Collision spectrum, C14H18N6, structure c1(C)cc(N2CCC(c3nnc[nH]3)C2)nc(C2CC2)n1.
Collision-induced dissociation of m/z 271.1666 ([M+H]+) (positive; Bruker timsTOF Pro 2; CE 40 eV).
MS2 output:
M/Z  I(rel)  Ion
271.167  0.40  C14H19N6+
243.161  0.12
216.149  0.06
202.135  1.00  C12H16N3+
176.119  0.05  C10H14N3+
162.103  0.98  C9H12N3+
160.087  0.05  C9H10N3+
150.103  0.11  C8H12N3+
135.092  0.06  C8H11N2+
133.076  0.12  C8H9N2+
122.071  0.06  C6H8N3+
94.065  0.09
